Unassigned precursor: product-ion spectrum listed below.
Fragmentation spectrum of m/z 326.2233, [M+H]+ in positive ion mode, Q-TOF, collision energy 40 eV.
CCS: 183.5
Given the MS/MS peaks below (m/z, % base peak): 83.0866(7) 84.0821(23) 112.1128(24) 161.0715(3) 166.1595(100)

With [M+H]+ as the ion type, we get M = 326.2233 - 1.0073 = 325.2160.
Within 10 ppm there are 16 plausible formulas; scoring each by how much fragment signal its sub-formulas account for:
C20H27N3O +1.9 ppm, 100%
C18H32NO2P -3.2 ppm, 100%
C19H32ClNO -3.7 ppm, 100%
C15H27F4N3 +5.9 ppm, 100%
C13H24FN9 +6.6 ppm, 100%
Fragments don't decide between C20H27N3O and C15H27F4N3 here. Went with C20H27N3O (+1.9 ppm, RDBE 9).
Assign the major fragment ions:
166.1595 C11H20N+, loss of C9H8N2O
161.0715 C9H9N2O+, loss of C11H19N
112.1128 C7H14N+, loss of C13H14N2O
84.0821 C5H10N+, loss of C15H18N2O
83.0866 C6H11+, loss of C14H17N3O
Correct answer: Cn1c(CN(CC2CC2)C2CCCCC2)nc2ccccc2c1=O with formula C20H27N3O
